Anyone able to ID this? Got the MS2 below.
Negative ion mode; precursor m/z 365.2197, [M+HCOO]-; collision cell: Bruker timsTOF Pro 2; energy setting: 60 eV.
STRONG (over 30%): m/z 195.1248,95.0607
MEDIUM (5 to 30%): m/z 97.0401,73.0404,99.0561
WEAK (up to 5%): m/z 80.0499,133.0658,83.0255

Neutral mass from [M+HCOO]-: 365.2197 - 44.9982 = 320.2215 Da.
Mass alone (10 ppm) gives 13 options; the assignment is C17H28N4O2, error +0.8 ppm, RDBE 6.
With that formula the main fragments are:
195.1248 C9H15N4O-, loss of C9H14O3
99.0561 C4H7N2O-, loss of C14H22N2O3
97.0401 C4H5N2O-, loss of C14H24N2O3
95.0607 C5H7N2-, loss of C13H22N2O4
73.0404 C2H5N2O-, loss of C16H24N2O3
Assign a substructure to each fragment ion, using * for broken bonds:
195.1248 *NCC(=O)NC(C)c1cnn(C)c1C
99.0561 *NCC(=O)NC(*)C
97.0401 *NCC(=O)NC(*)C
95.0607 *c1cnn(C)c1C
Name: 2-(2-cyclohexylacetamido)-N-[1-(1,5-dimethyl-1H-pyrazol-4-yl)ethyl]acetamide; Formula: C17H28N4O2; SMILES: Cc1c(C(C)NC(=O)CNC(=O)CC2CCCCC2)cnn1C
Heads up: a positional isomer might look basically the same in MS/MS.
